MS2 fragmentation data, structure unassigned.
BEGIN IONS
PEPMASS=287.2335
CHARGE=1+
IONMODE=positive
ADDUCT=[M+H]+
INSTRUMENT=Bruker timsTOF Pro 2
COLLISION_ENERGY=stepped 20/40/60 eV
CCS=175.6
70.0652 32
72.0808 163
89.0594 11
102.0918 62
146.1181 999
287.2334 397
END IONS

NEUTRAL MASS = 286.2256
PRECURSOR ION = C15H31N2O3+
FORMULA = C15H30N2O3
RDBE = 2
GROUPS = amide; alcohol; methoxy; tertiary amine
SMILES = COCC(O)CN(C)C(C)C(=O)NC1CCC(C)CC1
